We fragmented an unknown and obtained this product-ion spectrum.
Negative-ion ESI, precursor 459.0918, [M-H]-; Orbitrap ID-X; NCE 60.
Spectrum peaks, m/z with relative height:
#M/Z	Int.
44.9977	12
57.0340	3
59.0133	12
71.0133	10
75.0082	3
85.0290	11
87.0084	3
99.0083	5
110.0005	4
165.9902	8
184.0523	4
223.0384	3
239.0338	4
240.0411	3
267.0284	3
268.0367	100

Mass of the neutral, [M-H]- basis: 459.0918 + 1.0073 = 460.0991 Da
202 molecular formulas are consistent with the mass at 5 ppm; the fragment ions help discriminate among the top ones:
C11H13F5N10O5 0.0 ppm, 100%
C21H23F3O4S2 +0.2 ppm, 100%
C23H21FO7S -0.3 ppm, 100%
C19H12N10O5 -0.3 ppm, 100%
C22H20O11 -3.2 ppm, 100%
Parsimony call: C22H20O11 (-3.2 ppm, RDBE 13) beats C19H12N10O5, which covers the fragments equally but needs more heteroatom kinds.
Peak-by-peak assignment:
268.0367 C15H8O5-, loss of C7H11O6
110.0005 C5H2O3-, loss of C17H17O8
99.0083 C4H3O3-, loss of C18H16O8
85.0290 C4H5O2-, loss of C18H14O9
71.0133 C3H3O2-, loss of C19H16O9
59.0133 C2H3O2-, loss of C20H16O9; acetate or sugar cross-ring ion
44.9977 CHO2-, loss of C21H18O9
Cleaved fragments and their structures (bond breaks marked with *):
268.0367 *Oc1cc2oc(-c3ccccc3)cc(=O)c2c(O)c1O*
Thus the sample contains oroxylin A glucuronide (C22H20O11), drawn as C(=O)(O)C1OC(Oc2cc3oc(-c4ccccc4)cc(=O)c3c(O)c2OC)C(O)C(O)C1O.
Note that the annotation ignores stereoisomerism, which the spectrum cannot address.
